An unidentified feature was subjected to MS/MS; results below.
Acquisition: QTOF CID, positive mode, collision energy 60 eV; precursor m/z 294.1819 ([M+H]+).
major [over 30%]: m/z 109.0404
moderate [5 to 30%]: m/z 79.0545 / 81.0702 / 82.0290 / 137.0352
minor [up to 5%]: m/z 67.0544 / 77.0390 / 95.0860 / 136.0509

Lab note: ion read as [M+H]+, so M = 294.1819 - 1.0073 = 293.1746 Da.
Searched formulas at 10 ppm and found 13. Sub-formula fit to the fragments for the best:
C15H23N3O3 +2.3 ppm, 100%
C13H28NO4P -3.3 ppm, 81%
C8H20FN9O2 +7.6 ppm, 91%
Formula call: C15H23N3O3 | +2.3 ppm | RDBE 6
Fragment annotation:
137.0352 C6H5N2O2+, loss of C9H19NO
109.0404 C5H5N2O+, loss of C10H19NO2
95.0860 C7H11+, loss of C8H13N3O3
81.0702 C6H9+, loss of C9H15N3O3
79.0545 C6H7+, loss of C9H17N3O3
67.0544 C5H7+, loss of C10H17N3O3
Everything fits N-{[1-(2-hydroxyethyl)cyclohexyl]methyl}-5-methoxypyrimidine-2-carboxamide, C15H23N3O3, SMILES O(C)c1cnc(C(=O)NCC2(CCO)CCCCC2)nc1.
